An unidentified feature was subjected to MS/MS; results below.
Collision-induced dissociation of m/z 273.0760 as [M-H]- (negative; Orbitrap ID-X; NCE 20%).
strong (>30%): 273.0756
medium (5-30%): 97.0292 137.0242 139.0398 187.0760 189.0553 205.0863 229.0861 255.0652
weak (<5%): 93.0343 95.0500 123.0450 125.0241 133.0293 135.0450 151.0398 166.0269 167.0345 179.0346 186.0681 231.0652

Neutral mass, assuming [M-H]-: 273.0760 + 1.0073 = 274.0833 Da.
The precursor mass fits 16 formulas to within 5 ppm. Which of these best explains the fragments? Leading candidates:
C10H15ClN4O3 0.0 ppm, 100%
C13H16F2O2S -2.3 ppm, 100%
C15H14O5 -3.1 ppm, 100%
Candidate C15H14O5 preferred (-3.1 ppm, RDBE 9); candidates such as C10H15ClN4O3 achieve the same coverage only with more heteroatom kinds.
Candidate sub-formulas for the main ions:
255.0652 C15H11O4-, loss of water (H2O)
229.0861 C14H13O3-, loss of CO2
205.0863 C12H13O3-, loss of C3O2
187.0760 C12H11O2-, loss of C3H2O3
166.0269 C8H6O4-, loss of C7H7O
139.0398 C7H7O3-, loss of C8H6O2
137.0242 C7H5O3-, loss of C8H8O2
123.0450 C7H7O2-, loss of C8H6O3
97.0292 C5H5O2-, loss of C10H8O3
Anyone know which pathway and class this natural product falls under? Shikimates and Phenylpropanoids / Flavonoids / Flavan-3-ols
Structure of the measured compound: (+)-Afzelechin, C15H14O5, Oc1ccc(C2Oc3cc(O)cc(O)c3CC2O)cc1.
